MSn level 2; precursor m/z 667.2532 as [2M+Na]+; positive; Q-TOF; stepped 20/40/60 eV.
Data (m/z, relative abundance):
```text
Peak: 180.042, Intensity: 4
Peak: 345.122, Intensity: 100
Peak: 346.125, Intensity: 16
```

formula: C19H18N2O3
smiles: COc1cccc(C(=O)N(C)Cc2cc3ccccc3[nH]c2=O)c1
name: 3-methoxy-N-methyl-N-[(2-oxo-1,2-dihydroquinolin-3-yl)methyl]benzamide
